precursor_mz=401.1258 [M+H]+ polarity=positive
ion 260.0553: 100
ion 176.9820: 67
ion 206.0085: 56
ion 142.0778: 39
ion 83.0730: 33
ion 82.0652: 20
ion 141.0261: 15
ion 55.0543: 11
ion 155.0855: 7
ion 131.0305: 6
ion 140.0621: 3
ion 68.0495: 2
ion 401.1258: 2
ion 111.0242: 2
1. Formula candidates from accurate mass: C17H19F3N4O2S (+1.1 ppm), C15H26Cl2F4O3 (-2.5 ppm), C11H21F5N4O4S (-4.6 ppm); 89 CHNOPSFCl formulas within 5 ppm
2. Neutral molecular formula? C17H19F3N4O2S
3. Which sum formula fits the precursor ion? C17H20F3N4O2S+
4. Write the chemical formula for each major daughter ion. 260.0553 C11H12F2NO2S+; 206.0085 C7H6F2NO2S+; 176.9820 C6H3F2O2S+
5. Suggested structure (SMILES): Cc1ncnc(N(C)C2CCCN(S(=O)(=O)c3cc(F)cc(F)c3)C2)c1F
6. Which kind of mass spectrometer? Orbitrap ID-X
7. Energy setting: NCE 45%
